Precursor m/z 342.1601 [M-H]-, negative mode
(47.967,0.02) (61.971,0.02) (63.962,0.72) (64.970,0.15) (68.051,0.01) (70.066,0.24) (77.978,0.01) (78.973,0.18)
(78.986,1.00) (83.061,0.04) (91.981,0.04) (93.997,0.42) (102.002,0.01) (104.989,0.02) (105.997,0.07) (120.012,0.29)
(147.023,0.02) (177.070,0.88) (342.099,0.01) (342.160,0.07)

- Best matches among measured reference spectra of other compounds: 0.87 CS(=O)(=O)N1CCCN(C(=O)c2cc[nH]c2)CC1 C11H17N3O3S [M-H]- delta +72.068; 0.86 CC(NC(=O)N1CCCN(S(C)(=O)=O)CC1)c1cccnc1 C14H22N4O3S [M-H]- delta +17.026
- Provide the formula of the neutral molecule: C14H25N5O3S
- Structural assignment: CCn1nc(C)c(NC(=O)N2CCCN(S(C)(=O)=O)CC2)c1C
- MS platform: Orbitrap ID-X, MSn scans merged into one pseudo-MS2
- Energy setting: merged NCE 15/20/40/60
